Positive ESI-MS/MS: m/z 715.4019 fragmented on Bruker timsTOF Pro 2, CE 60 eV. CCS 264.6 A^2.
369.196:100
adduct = [2M+Na]+
neutral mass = 346.2057
formula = C20H27FN2O2
